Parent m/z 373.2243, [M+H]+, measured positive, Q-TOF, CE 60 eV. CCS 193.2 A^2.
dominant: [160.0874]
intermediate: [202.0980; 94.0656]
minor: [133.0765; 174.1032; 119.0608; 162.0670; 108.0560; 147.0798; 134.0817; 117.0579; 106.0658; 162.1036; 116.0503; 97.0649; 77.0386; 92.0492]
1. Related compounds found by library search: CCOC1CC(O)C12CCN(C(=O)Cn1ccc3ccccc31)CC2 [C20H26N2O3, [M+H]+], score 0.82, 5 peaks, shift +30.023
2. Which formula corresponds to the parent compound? C20H28N4O3
3. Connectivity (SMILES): Cc1nc2ccnn2c(C)c1CCC(=O)N1CC(C)OC2(CCOCC2)C1
4. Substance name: 3-{5,7-dimethylpyrazolo[1,5-a]pyrimidin-6-yl}-1-{2-methyl-1,9-dioxa-4-azaspiro[5.5]undecan-4-yl}propan-1-one
